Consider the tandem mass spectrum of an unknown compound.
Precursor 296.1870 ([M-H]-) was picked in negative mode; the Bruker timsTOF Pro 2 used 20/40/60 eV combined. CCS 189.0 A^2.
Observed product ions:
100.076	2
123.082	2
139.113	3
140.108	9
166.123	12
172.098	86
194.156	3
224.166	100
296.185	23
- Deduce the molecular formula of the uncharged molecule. C16H27NO4
- SMILES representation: O=C(O)CCN(C(=O)CC1CCCCC1)C1CCOCC1
- What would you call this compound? 3-[2-cyclohexyl-N-(oxan-4-yl)acetamido]propanoic acid
